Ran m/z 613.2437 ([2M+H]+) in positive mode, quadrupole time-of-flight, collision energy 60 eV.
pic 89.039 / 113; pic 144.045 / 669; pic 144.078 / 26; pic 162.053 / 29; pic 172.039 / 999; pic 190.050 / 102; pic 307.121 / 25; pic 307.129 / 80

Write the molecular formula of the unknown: C16H16F2N2O2. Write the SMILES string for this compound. CC1CCC(F)(F)CN1C(=O)c1cc2ccccc2c(=O)[nH]1.
